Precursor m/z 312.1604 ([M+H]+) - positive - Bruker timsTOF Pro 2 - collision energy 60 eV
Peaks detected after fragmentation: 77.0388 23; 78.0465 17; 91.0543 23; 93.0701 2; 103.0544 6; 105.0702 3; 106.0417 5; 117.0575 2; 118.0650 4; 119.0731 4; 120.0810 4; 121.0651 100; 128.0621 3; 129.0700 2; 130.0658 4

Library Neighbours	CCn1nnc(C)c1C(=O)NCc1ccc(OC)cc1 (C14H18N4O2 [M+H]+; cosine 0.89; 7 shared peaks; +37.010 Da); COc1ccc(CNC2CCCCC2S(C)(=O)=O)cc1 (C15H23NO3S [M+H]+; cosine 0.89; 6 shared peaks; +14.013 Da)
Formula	C19H21NO3
Fragments	121.0651 C8H9O+, 119.0731 C8H9N+, 118.0650 C8H8N+, 106.0417 C7H6O+, 103.0544 C8H7+, 91.0543 C7H7+, 78.0465 C6H6+, 77.0388 C6H5+
Smiles	COc1ccc(CC(=O)N2CCOC(c3ccccc3)C2)cc1
